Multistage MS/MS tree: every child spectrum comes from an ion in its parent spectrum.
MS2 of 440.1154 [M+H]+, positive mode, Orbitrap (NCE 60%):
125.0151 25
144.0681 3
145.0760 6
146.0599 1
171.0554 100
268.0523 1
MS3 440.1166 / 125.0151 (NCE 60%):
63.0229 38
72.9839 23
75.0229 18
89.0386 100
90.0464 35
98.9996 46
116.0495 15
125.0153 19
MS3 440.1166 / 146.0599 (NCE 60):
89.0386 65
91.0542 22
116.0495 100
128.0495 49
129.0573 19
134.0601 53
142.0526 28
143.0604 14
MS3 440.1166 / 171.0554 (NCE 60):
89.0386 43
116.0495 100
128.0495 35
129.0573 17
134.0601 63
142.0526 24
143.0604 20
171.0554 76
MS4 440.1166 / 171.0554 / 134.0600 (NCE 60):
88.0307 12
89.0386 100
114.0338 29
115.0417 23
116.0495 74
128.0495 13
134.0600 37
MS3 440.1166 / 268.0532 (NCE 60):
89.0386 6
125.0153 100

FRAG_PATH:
C26H19ClN3O2+, minus C19H13N3O2 gives C7H6Cl+
C26H19ClN3O2+, minus C17H11ClN2O gives C9H8NO+
C26H19ClN3O2+, minus C16H12ClNO gives C10H7N2O+
C26H19ClN3O2+, minus C10H8N2O gives C16H11ClNO+
1. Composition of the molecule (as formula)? C26H18ClN3O2
2. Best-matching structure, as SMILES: O=C(Nc1ccc2ncccc2c1)C(=O)c1cn(Cc2ccc(Cl)cc2)c2ccccc12
3. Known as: Entasobulin
